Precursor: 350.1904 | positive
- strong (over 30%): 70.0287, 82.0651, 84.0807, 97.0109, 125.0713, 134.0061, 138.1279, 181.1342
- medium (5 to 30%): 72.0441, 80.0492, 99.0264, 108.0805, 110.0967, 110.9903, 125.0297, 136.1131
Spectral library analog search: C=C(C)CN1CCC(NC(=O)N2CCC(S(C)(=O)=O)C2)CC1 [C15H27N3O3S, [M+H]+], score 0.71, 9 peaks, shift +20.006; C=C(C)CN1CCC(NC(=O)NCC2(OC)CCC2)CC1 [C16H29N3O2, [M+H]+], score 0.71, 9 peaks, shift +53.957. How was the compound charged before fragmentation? [M+H]+. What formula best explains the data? C18H27N3O2S. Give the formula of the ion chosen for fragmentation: C18H28N3O2S+. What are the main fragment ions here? 138.1279 C9H16N+; 125.0713 C6H9N2O+; 97.0109 C5H5S+; 84.0807 C5H10N+; 82.0651 C5H8N+. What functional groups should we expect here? tertiary amine, urea, piperidine, morpholine, thiophene. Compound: N-[1-(2-methylprop-2-en-1-yl)piperidin-4-yl]-2-(thiophen-2-yl)morpholine-4-carboxamide. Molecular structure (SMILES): C=C(C)CN1CCC(NC(=O)N2CCOC(c3cccs3)C2)CC1. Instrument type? Bruker timsTOF Pro 2. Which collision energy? 60 eV. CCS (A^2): 185.3.
